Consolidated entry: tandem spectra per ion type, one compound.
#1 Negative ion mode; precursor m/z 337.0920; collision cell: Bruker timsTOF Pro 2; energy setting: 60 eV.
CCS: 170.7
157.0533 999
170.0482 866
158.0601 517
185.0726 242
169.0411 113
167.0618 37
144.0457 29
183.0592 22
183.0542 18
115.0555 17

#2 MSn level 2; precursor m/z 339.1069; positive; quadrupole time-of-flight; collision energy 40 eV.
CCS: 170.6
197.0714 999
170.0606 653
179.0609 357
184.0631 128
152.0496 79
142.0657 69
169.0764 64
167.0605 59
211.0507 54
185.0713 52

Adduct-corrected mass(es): 338.0993 from 337.0920 as [M-H]-; 338.0996 from 339.1069 as [M+H]+.
Based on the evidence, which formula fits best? C15H13F3N4O2. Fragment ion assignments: from the [M-H]- precursor, 185.0726 C11H9N2O-, 170.0482 C10H6N2O-, 169.0411 C10H5N2O-, 167.0618 C11H7N2-, 158.0601 C10H8NO-. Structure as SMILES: N#CC1CN(C(=O)NCC(F)(F)F)CC12C(=O)Nc1ccccc12. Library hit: 4'-cyano-2-oxo-N-(2,2,2-trifluoroethyl)-1,2-dihydrospiro[indole-3,3'-pyrrolidine]-1'-carboxamide.
